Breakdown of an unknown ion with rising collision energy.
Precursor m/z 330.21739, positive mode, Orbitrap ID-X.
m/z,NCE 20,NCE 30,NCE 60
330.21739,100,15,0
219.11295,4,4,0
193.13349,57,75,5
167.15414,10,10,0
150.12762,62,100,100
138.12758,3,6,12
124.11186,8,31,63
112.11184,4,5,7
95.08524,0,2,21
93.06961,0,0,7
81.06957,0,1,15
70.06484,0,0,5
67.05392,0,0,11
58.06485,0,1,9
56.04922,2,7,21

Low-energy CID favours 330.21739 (C19H28N3O2+), whereas high-energy CID favours 150.12762 (C10H16N+).
1. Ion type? [M+H]+
2. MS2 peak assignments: 193.13349 C11H17N2O+; 150.12762 C10H16N+; 138.12758 C9H16N+; 124.11186 C8H14N+; 95.08524 C7H11+; 81.06957 C6H9+; 67.05392 C5H7+; 56.04922 C3H6N+
3. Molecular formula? C19H27N3O2
4. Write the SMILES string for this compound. CCOc1ccc(NC(=O)N2CC(N3CC4CCCC4C3)C2)cc1
